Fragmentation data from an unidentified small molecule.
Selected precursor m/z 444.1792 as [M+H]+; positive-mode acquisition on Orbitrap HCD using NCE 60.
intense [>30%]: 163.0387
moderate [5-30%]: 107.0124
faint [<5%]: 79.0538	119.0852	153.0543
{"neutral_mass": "443.1733", "precursor_ion": "C27H26NO5+", "fragments": "163.0387 C9H7O3+, 153.0543 C8H9O3+, 107.0124 C6H3O2+", "formula": "C27H25NO5", "groups": "lactam, ketone, alcohol, benzene ring", "smiles": "Cc1ccc(C)c(CN2C(=O)C(O)(CC(=O)c3ccc4c(c3)OCCO4)c3ccccc32)c1"}
